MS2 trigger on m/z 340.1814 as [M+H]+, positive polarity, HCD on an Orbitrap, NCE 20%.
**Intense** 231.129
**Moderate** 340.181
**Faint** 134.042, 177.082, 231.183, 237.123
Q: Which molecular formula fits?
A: C20H22FN3O
Q: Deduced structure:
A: Cc1cc(OCC2CCCN(Cc3ccc(C#N)cc3F)C2)ccn1
